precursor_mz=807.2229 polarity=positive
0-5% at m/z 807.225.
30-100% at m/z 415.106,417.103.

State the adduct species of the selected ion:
[2M+Na]+
Mass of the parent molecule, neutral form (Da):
392.1164
State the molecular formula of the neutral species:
C17H18ClFN6O2
Proposed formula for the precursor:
C34H36Cl2F2N12NaO4+
Compute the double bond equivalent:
11
Instrument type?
Bruker timsTOF Pro 2
Energy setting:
20 eV
Collision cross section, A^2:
267.9
